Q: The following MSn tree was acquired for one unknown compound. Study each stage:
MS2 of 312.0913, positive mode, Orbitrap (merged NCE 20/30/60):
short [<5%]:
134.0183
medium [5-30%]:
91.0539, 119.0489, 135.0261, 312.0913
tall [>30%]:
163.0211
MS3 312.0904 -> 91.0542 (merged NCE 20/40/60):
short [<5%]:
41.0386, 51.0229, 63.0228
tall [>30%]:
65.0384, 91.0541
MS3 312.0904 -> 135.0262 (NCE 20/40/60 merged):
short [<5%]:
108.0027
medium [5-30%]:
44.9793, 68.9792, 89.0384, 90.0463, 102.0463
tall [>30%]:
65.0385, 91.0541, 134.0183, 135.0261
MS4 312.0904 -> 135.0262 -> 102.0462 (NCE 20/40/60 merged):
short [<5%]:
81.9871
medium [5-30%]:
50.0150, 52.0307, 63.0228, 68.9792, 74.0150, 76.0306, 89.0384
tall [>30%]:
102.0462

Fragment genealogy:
C15H14N5OS+ -(C7H7N5O)-> C8H7S+ -(HS)-> C8H6+
adduct: [M+H]+
formula: C15H13N5OS
name: N-{[4-(furan-2-yl)thiophen-2-yl]methyl}-5-methyl-[1,2,4]triazolo[1,5-a]pyrimidin-7-amine
smiles: Cc1cc(NCc2cc(-c3ccco3)cs2)n2ncnc2n1
